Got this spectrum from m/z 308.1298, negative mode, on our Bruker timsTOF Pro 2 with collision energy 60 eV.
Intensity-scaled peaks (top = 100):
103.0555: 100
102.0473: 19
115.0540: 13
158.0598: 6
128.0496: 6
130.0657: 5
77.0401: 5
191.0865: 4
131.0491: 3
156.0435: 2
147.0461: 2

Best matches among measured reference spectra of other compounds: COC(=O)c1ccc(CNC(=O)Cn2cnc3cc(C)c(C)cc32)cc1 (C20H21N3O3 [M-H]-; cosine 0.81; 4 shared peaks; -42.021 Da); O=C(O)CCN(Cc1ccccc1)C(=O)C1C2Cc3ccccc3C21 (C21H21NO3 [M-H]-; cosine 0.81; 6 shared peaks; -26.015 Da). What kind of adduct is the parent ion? [M-H]-. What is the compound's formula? C19H19NO3. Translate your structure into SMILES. C(=O)(c1ccccc1CC)N1CCc2cccc(C(=O)O)c2C1.
